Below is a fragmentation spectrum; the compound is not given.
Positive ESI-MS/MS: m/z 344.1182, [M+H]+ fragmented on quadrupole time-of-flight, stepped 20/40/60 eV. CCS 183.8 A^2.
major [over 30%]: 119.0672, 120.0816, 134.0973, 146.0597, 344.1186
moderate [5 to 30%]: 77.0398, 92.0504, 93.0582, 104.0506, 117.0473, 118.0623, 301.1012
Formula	C16H17N5O2S
Smiles	c1cccc(N(C(C)C)S(=O)(=O)c2cccc(-n3cnnn3)c2)c1
